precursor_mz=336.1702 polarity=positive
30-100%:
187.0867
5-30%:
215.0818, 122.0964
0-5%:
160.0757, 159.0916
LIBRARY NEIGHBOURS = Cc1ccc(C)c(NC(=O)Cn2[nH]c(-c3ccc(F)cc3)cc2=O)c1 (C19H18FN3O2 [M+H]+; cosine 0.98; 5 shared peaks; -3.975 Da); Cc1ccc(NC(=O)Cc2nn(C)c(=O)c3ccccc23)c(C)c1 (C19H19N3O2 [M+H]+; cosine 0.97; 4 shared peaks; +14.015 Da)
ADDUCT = [M+H]+
NEUTRAL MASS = 335.1634
FORMULA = C20H21N3O2
FRAGMENTS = 215.0818 C12H11N2O2+, 187.0867 C11H11N2O+, 122.0964 C8H12N+
SMILES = Cc1ccc(-c2cc(=O)n(CC(=O)Nc3ccc(C)c(C)c3)[nH]2)cc1
NAME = N-(3,4-DIMETHYLPHENYL)-2-[3-(4-METHYLPHENYL)-5-OXO-2,5-DIHYDRO-1H-PYRAZOL-1-YL]ACETAMIDE
INSTRUMENT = Orbitrap ID-X
COLLISION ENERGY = NCE 30%
